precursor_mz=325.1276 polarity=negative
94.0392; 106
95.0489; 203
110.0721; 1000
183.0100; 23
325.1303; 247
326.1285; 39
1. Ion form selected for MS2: [M-H]-
2. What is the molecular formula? C15H17F3N4O
3. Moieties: amide, benzene ring, trifluoromethyl
4. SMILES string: CC(C)c1nncn1CCNC(=O)c1ccc(C(F)(F)F)cc1
5. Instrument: Bruker timsTOF Pro 2
6. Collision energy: 20/40/60 eV combined
7. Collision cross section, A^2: 187.2
